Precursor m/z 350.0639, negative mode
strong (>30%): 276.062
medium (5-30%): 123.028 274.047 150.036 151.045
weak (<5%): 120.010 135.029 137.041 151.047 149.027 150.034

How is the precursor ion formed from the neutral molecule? [M-H]-
Formula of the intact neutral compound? C17H18ClNO3S
Give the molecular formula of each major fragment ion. 276.062 C15H15ClNS-; 274.047 C15H13ClNS-; 135.029 C8H7S-; 123.028 C7H7S-
Please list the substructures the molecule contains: carboxylic acid; alcohol; tertiary amine; benzene ring; pyrrolidine; thiophene; aryl chloride
SMILES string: O=C(O)c1cccc(CN2CC(CO)C(c3ccsc3)C2)c1Cl
MS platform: Bruker timsTOF Pro 2
CE: 40 eV
CCS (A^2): 180.6
